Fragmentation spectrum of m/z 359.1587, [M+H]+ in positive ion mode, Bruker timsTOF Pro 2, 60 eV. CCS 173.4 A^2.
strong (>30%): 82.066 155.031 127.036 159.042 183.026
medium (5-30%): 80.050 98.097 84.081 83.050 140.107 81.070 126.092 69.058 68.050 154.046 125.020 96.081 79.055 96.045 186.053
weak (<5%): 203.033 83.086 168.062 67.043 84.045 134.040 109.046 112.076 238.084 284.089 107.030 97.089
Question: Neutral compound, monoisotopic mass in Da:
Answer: 358.1504
Question: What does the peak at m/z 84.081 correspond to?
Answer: C5H10N+
Question: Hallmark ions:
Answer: 84.081 = tetrahydropyridinium (piperidine type)
Question: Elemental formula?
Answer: C17H21F3N2O3
Question: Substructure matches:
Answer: carboxylic acid, amide, tertiary amine, benzene ring, piperidine, trifluoromethyl
Question: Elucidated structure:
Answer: CNC(=O)CC1CCN(C(C(=O)O)c2ccccc2C(F)(F)F)CC1
